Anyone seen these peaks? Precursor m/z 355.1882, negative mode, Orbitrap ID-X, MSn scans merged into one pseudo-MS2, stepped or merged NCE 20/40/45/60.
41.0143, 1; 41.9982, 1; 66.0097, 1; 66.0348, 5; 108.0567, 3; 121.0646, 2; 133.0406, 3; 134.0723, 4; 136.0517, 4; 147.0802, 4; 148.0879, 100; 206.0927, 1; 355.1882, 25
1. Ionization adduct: [M-H]-
2. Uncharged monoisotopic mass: 356.1961
3. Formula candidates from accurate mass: C18H24N6O2 (-1.7 ppm), C11H29FN8S2 (+4.0 ppm), C26H25F (+4.1 ppm); 27 CHNOPSFCl formulas within 5 ppm
4. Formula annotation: C18H24N6O2
5. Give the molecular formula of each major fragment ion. 148.0879 C8H10N3-, 136.0517 C6H6N3O-, 66.0348 C4H4N-
6. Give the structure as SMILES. CN(C)c1ncccc1C(=O)NCC1CCC(c2nc(C3CC3)n[nH]2)O1
